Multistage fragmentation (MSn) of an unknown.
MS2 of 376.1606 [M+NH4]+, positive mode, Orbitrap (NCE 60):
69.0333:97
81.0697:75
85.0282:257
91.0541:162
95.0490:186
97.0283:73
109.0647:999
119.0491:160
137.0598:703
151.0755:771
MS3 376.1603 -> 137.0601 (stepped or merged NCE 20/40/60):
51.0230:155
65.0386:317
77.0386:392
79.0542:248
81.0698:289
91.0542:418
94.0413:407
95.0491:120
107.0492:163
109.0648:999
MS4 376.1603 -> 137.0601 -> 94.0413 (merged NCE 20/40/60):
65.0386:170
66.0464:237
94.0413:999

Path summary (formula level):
C16H26NO9+ -(C8H17NO7)-> C8H9O2+ -(C2H3O)-> C6H6O+
- Molecular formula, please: C16H22O9
- Chemotaxonomic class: Carbohydrates and carbohydrate conjugates
- SMILES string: COc1c(CCC(=O)O)cccc1OC1OC(CO)C(O)C(O)C1O
